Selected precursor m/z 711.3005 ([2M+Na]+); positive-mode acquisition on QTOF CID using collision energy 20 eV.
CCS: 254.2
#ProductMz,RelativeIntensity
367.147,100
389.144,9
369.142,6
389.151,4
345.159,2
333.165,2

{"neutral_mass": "344.1558", "formula": "C19H24N2O2S", "precursor_ion": "C38H48N4NaO4S2+"}
